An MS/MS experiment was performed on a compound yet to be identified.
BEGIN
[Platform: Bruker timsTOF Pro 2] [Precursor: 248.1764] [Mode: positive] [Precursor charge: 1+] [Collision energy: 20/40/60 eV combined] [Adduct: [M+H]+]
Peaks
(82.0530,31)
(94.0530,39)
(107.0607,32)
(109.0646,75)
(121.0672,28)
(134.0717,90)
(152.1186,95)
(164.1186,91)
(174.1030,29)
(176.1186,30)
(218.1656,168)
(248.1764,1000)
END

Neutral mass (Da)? 247.1685. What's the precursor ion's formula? C14H22N3O+. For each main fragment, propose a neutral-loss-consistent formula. 218.1656 C13H20N3+, 164.1186 C9H14N3+, 152.1186 C8H14N3+, 134.0717 C7H8N3+, 94.0530 C5H6N2+. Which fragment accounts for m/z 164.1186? C9H14N3+. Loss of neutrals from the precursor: CH2O (formaldehyde) to 218.1656. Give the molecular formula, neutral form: C14H21N3O. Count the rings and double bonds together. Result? 6. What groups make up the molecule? alcohol, aniline nitrogen, piperidine, pyrrolidine, pyrimidine. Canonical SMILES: OCC12CC1CN(c1cc(CC(C)C)ncn1)C2.
